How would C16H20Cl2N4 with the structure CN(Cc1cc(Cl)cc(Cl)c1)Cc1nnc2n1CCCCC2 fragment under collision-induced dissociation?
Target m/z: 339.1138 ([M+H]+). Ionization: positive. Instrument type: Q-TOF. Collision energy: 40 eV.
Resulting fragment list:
Big peaks, >30%	158.9772 [C7H5Cl2+]; 202.0193 [C9H10Cl2N+]
Mid-size peaks, 5-30%	138.1034 [C7H12N3+]
Small peaks, <5%	150.1034 [C8H12N3+]
Ion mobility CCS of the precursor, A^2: 170.5
